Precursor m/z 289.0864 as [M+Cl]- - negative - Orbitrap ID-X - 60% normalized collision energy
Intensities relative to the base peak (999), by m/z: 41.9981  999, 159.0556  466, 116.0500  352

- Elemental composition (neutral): C14H14N4O
- What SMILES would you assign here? Cc1cc(CNC(=O)c2cc3ccccc3[nH]2)n[nH]1
